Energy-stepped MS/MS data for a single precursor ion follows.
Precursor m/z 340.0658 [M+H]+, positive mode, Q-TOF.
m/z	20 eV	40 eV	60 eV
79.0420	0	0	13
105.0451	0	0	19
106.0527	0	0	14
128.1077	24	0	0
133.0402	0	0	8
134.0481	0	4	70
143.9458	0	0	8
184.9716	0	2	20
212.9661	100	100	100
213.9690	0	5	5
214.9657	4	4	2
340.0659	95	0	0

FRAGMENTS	212.9661 C7H6BrN2O+; 184.9716 C6H6BrN2+; 134.0481 C7H6N2O+; 128.1077 C7H14NO+; 106.0527 C6H6N2+; 105.0451 C6H5N2+; 79.0420 C5H5N+
FORMULA	C14H18BrN3O2
SMILES	C1N(C(=O)Nc2cc(Br)cnc2C)CCOCC12CC2
